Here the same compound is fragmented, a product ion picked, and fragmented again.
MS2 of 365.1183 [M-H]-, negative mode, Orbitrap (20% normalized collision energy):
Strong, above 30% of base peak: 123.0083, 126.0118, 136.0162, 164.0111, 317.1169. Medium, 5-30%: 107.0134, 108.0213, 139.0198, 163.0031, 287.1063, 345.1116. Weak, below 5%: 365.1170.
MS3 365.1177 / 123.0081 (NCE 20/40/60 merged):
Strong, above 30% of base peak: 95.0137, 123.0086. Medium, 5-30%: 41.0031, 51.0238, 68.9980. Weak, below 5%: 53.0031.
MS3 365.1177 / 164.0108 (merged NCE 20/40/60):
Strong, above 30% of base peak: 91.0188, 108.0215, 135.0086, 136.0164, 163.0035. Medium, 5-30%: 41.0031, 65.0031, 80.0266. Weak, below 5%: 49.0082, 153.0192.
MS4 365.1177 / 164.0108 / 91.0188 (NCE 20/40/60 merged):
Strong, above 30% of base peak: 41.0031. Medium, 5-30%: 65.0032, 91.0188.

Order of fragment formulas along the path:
C22H18FO4-, minus C14H14F gives C8H4O4-, minus C2HO3 gives C6H3O-
- what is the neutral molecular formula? C22H19FO4
- 2D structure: c1ccc(C)c(-c2cccc(COc3ccc(OCC(=O)O)c(F)c3)c2)c1
